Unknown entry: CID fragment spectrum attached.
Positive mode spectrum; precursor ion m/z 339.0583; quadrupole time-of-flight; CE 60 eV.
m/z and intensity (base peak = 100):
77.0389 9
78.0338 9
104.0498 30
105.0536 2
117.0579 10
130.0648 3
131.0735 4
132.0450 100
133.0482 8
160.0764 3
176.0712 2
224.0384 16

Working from [M+H]+: M = 339.0583 - 1.0073 = 338.0510 Da.
Elemental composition C13H14N4O3S2 (+0.9 ppm, RDBE 9), picked from 126 formulas within 10 ppm.
Main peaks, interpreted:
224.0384 C10H10NO3S+, loss of C3H5N3S
132.0450 C8H6NO+, loss of C5H9N3O2S2
117.0579 C8H7N+, loss of C5H8N3O3S2
104.0498 C7H6N+, loss of C6H9N3O3S2
77.0389 C6H5+, loss of C7H10N4O3S2; phenyl
Our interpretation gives 4-(1,1-dioxo-1lambda6,2-thiazolidin-2-yl)-N-(5-methyl-1,3,4-thiadiazol-2-yl)benzamide (C13H14N4O3S2): Cc1nnc(NC(=O)c2ccc(N3CCCS3(=O)=O)cc2)s1
